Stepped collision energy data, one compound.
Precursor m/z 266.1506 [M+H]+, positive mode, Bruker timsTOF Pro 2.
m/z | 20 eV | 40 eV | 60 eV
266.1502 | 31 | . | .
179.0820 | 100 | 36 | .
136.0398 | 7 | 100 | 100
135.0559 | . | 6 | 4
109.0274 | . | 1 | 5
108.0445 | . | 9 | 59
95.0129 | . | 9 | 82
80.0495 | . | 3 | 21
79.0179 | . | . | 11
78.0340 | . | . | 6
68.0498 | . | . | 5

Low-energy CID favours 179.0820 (C9H11N2O2+), whereas high-energy CID favours 136.0398 (C7H6NO2+).
fragments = 179.0820 C9H11N2O2+; 136.0398 C7H6NO2+; 108.0445 C6H6NO+; 80.0495 C5H6N+; 79.0179 C5H3O+
formula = C13H19N3O3
smiles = C(CN1CCOCC1)NC(=O)c1ccc(=O)n(C)c1
